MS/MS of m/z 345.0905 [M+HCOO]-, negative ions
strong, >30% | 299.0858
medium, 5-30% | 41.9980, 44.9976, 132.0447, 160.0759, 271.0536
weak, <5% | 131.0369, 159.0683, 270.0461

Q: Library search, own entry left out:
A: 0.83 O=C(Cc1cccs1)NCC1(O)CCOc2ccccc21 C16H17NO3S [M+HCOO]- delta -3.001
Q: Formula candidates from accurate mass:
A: C9H13FN8OS (+2.0 ppm), C16H16N2O2S (-3.2 ppm), C8H15ClF2N6O2 (+3.3 ppm), C7H15F2N6O3P (+3.9 ppm), C8H18ClFN6OS (-4.1 ppm); 25 CHNOPSFCl formulas within 5 ppm
Q: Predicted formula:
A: C16H16N2O2S
Q: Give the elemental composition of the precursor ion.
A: C17H17N2O4S-
Q: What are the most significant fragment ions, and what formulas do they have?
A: 299.0858 C16H15N2O2S-, 271.0536 C14H11N2O2S-, 132.0447 C8H6NO-
Q: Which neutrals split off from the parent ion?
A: CH2O2 (formic acid from the adduct) to 299.0858
Q: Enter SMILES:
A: CCN1C(=O)Cc2cc(C(=O)NCc3cccs3)ccc21
Q: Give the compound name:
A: 1-ETHYL-2-OXO-N-[(THIOPHEN-2-YL)METHYL]-2,3-DIHYDRO-1H-INDOLE-5-CARBOXAMIDE
Q: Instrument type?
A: Orbitrap ID-X
Q: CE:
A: merged NCE 15/20/60
